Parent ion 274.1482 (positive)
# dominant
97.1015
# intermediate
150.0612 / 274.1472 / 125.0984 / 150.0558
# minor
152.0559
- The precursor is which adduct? [M+H]+
- Composition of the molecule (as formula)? C13H23NO3S
- Identify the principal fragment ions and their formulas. 150.0612 C5H12NO2S+, 125.0984 C8H13O+, 97.1015 C7H13+
- Annotated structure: O=C(NC1CCCS(=O)(=O)C1)C1CCCCCC1
- Identity: N-(1,1-dioxo-1lambda6-thian-3-yl)cycloheptanecarboxamide
- Which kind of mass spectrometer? Bruker timsTOF Pro 2
- Which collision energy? 20 eV
- CCS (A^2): 164.7
